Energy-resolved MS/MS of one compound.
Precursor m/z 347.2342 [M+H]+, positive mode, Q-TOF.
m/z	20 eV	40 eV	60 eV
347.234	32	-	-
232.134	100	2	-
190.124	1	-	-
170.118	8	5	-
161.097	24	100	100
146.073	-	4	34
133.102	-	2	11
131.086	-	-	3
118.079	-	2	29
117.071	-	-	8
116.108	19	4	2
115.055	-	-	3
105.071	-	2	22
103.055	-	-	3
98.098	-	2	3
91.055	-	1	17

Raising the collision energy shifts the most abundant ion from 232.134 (C14H18NO2+) to 161.097 (C11H13O+).
formula	C20H30N2O3
smiles	C1C(C)OC(C)CN1C(=O)CCNC(=O)c1ccc(C(C)(C)C)cc1
name	4-tert-butyl-N-[3-(2,6-dimethylmorpholin-4-yl)-3-oxopropyl]benzamide
